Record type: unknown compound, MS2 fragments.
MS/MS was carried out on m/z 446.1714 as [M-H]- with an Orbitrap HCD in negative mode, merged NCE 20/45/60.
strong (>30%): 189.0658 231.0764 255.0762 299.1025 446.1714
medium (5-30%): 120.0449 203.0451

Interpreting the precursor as [M-H]- gives M = 446.1714 + 1.0073, i.e. 447.1787 Da.
91 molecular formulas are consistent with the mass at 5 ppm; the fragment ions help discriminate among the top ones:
C20H26ClN7O3 +0.2 ppm, 100%
C19H26N7O4P +0.6 ppm, 100%
C25H25N3O5 -1.7 ppm, 100%
C18H22FN9O4 +1.8 ppm, 100%
Fragment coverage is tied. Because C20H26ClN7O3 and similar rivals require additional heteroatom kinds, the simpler C25H25N3O5 is chosen (-1.7 ppm; RDBE 15).
Reading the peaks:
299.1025 C16H15N2O4-, loss of C9H9NO
255.0762 C14H11N2O3-, loss of C11H13NO2
231.0764 C12H11N2O3-, loss of C13H13NO2
203.0451 C10H7N2O3-, loss of C15H17NO2
189.0658 C10H9N2O2-, loss of C15H15NO3
120.0449 C7H6NO-, loss of C18H18N2O4
Cleavage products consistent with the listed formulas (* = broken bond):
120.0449 *N(*)C(=O)c1ccccc1
So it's CCOC(=O)c1ccc(N2CCN(C(=O)c3ccccc3)CC2)c(NC(=O)c2ccco2)c1, which fits C25H25N3O5.
